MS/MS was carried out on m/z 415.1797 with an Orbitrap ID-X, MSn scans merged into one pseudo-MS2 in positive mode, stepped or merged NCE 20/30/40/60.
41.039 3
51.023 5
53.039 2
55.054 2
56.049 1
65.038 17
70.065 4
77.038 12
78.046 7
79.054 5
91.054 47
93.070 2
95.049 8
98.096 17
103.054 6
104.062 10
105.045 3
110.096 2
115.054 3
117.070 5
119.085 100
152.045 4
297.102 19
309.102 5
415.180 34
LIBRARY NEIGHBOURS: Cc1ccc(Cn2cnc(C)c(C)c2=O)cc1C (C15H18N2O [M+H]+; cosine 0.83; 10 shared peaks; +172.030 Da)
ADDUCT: [M+H]+
FORMULA: C21H26N4O3S
SMILES: Cc1ccc(C)c(Cn2nc3c(S(=O)(=O)N4CCCCCC4)cccn3c2=O)c1
